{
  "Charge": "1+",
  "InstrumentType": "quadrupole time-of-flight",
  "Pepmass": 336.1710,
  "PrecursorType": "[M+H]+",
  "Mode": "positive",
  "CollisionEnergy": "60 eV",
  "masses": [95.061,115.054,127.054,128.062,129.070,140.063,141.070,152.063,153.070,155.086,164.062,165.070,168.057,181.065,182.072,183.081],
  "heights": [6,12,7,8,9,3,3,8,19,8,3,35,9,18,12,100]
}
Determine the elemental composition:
C20H21N3O2
2D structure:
c1cc(-c2ccc(CNC(=O)CCc3cnn(C)c3)cc2)ccc1O
